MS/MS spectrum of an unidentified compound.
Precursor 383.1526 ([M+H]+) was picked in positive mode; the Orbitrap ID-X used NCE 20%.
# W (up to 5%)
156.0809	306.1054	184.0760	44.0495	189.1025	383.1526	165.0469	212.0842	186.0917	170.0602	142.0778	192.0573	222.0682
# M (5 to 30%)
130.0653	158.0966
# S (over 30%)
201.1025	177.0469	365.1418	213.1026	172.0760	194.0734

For [M+H]+ the neutral molecule weighs 383.1526 - 1.0073 = 382.1453.
Formula: C22H23ClN2O2, +1.4 ppm, RDBE 12 (one of 58 candidates at 5 ppm).
Subformula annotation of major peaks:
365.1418 C22H22ClN2O+, loss of water (H2O)
213.1026 C13H13N2O+, loss of C9H11ClO
201.1025 C12H13N2O+, loss of C10H11ClO
177.0469 C11H10Cl+, loss of C11H14N2O2
172.0760 C11H10NO+, loss of C11H14ClNO
Substructure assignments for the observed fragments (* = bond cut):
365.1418 *C1(c2ccc(Cl)cc2)CCN(C(=O)CCc2c[nH]c3ccccc23)CC1
172.0760 *C(=O)CCc1c[nH]c2ccccc12
Which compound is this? 1-[4-(4-chlorophenyl)-4-hydroxypiperidin-1-yl]-3-(1H-indol-3-yl)propan-1-one, C22H23ClN2O2, SMILES c1cc(C2(O)CCN(C(=O)CCc3c[nH]c4ccccc34)CC2)ccc1Cl.
